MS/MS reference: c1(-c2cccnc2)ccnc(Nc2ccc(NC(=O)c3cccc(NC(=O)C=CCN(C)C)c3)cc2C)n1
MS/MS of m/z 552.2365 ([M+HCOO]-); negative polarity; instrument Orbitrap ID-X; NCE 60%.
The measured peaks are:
<peaks>
  92.051	8
  110.061	4
  172.052	4
  198.067	6
  259.098	5
  275.091	3
  275.117	9
  291.124	14
  302.104	63
  368.150	7
  394.154	4
  395.161	100
</peaks>
